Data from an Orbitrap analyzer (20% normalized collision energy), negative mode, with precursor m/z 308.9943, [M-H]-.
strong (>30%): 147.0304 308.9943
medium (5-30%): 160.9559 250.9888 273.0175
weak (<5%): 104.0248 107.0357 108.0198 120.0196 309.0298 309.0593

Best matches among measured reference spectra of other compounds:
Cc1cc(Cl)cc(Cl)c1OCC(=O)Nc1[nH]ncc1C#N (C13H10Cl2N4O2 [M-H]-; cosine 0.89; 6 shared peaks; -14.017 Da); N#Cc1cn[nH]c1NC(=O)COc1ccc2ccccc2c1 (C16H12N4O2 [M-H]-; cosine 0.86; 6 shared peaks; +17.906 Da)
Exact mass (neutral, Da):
310.0024
So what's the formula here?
C12H8Cl2N4O2
Characteristic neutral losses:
ClH (hydrogen chloride) to 273.0175
What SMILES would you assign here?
N#Cc1cn[nH]c1NC(=O)COc1ccc(Cl)cc1Cl
